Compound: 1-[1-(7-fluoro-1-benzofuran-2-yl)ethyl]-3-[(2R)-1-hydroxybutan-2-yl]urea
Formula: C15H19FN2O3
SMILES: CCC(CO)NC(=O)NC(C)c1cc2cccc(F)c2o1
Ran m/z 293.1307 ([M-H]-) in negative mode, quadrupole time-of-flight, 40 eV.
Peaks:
mz            Rel. Int. (%) Ion
89.0389       5             C7H5-
95.0256       6             C4H3N2O-
96.0332       20            C4H4N2O-
117.0342      2             C8H5O-
135.0258      4             C8H4FO-
137.0410      60            C8H6FO-
139.0873      6             C7H11N2O-
151.0873      21
161.0409      10            C10H6FO-
167.0804      2
169.0986      37
178.0677      100           C10H9FNO-
